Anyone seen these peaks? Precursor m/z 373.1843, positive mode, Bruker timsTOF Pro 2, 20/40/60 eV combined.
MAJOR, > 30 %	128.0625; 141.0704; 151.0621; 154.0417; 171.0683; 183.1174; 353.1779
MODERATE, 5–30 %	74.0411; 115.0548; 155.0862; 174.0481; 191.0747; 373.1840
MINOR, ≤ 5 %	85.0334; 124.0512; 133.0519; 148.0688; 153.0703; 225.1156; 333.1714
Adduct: [M+H]+
Neutral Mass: 372.1762
Formula: C20H22F2N4O
Smiles: Cn1ncc(NC(=O)NCC(C)(C)c2ccc3ccccc3c2)c1C(F)F
